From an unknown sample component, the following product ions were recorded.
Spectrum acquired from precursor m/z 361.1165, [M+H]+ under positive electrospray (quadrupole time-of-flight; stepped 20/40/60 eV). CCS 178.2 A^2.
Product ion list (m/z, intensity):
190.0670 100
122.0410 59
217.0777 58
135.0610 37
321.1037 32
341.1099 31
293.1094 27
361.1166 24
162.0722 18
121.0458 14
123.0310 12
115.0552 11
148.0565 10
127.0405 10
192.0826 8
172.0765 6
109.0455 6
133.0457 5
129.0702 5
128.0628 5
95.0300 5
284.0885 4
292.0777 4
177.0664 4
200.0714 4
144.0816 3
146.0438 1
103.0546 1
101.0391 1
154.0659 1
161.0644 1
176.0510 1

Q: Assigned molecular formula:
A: C19H15F3N2O2
Q: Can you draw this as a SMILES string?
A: O=C(NCCc1coc(-c2ccc(F)cc2)n1)C(F)(F)c1ccccc1
